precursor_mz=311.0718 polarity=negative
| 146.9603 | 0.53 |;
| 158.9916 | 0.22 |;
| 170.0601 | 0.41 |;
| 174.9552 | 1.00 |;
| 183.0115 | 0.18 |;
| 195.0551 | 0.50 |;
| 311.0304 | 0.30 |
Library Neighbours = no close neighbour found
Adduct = [M-H]-
Neutral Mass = 312.0793
Candidate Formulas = C14H12N6OS (-0.8 ppm), C11H21O6PS (-1.8 ppm), C18H13FO4 (-2.3 ppm), C7H15F3N2O8 (+3.3 ppm); 33 CHNOPSFCl formulas within 5 ppm
Formula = C14H12N6OS
Smiles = Cn1nnc(NC(=S)NC(=O)c2cccc3ccccc23)n1
Instrument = Orbitrap ID-X
Collision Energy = NCE 20/45/60 merged
